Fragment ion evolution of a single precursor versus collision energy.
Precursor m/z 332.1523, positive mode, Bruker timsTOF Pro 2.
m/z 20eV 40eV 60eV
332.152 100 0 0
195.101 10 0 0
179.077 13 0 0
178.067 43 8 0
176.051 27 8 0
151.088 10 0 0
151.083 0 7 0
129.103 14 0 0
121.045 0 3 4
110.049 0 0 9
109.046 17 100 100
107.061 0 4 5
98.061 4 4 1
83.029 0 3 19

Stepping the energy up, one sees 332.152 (C16H19FN5O2+) lose its lead to 109.046 (C7H6F+).
{"adduct": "[M+H]+", "fragments": "129.103 C6H13N2O+; 109.046 C7H6F+", "formula": "C16H18FN5O2", "smiles": "O=C(c1cn(Cc2cccc(F)c2)nn1)N1CCOC2CNCC21"}
